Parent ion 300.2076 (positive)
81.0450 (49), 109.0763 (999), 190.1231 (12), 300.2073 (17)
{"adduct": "[M+H]+", "formula": "C18H25N3O", "smiles": "CCn1cc(CNC2CCCOC2c2ccc(C)cc2)cn1", "name": "N-[(1-ethyl-1H-pyrazol-4-yl)methyl]-2-(4-methylphenyl)oxan-3-amine", "instrument": "Bruker timsTOF Pro 2", "collision_energy": "20 eV", "ccs": "174.2"}
